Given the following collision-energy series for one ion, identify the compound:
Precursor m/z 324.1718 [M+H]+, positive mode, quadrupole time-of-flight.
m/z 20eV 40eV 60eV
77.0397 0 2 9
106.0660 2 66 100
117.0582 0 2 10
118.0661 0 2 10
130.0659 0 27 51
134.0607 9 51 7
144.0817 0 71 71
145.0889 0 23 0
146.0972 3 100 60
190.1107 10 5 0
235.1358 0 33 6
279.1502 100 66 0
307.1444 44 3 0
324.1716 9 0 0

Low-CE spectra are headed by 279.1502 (C18H19N2O+); high-CE spectra are headed by 106.0660 (C7H8N+).
Formula	C19H21N3O2
Smiles	CC1CC(C(N)=O)c2ccccc2N1Cc1ccc(C(N)=O)cc1
Name	1-[(4-carbamoylphenyl)methyl]-2-methyl-1,2,3,4-tetrahydroquinoline-4-carboxamide
